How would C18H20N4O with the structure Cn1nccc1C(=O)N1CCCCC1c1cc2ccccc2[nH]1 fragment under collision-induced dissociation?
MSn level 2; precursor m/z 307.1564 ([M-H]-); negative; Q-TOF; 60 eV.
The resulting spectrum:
pico 182.098 intens. 143 = C13H12N- / pico 180.081 intens. 91 = C13H10N- / pico 179.073 intens. 45 / pico 168.080 intens. 73 = C12H10N- / pico 166.066 intens. 1000 = C12H8N- / pico 156.082 intens. 189 = C11H10N- / pico 155.074 intens. 346 = C11H9N- / pico 142.067 intens. 52 = C10H8N- / pico 130.065 intens. 343 = C9H8N- / pico 129.058 intens. 372 = C9H7N- / pico 116.049 intens. 55 = C8H6N- / pico 81.046 intens. 60 = C4H5N2-
